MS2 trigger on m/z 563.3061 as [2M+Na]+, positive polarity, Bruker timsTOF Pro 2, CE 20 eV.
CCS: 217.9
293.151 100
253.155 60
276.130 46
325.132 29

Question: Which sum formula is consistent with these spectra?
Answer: C13H22N2O4
Question: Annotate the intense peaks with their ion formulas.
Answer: 253.155 C13H21N2O3+
Question: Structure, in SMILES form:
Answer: CC(=O)N1CCCC1C(=O)NC(C)(C)CCC(=O)O
